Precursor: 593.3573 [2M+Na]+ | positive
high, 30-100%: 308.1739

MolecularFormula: C17H23N3O. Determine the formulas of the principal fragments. 308.1739 C17H23N3NaO+. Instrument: Bruker timsTOF Pro 2. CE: 20 eV. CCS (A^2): 259.9.
